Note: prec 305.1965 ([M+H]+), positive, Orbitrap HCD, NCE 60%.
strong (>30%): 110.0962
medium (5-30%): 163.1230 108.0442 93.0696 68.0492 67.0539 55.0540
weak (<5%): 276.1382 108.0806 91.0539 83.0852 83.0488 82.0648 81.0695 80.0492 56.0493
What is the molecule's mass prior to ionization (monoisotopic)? 304.1899. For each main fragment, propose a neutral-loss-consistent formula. 110.0962 C7H12N+, 68.0492 C4H6N+, 55.0540 C4H7+. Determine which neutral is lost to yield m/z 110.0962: C9H13N3O2. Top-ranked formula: C16H24N4O2. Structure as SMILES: COCc1cn(C2CC3CCC(C2)N3C(=O)C2CCC2)nn1.
